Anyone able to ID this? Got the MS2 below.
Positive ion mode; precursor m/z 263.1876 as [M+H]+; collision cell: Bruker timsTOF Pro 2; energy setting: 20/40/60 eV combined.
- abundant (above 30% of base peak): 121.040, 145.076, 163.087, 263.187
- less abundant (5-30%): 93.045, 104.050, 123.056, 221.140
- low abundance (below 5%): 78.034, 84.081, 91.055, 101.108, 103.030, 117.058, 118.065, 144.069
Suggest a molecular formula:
C14H22N4O
State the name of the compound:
3-(4-aminopiperidine-1-carbonyl)-N-(propan-2-yl)pyridin-2-amine
What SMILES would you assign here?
CC(C)Nc1ncccc1C(=O)N1CCC(N)CC1
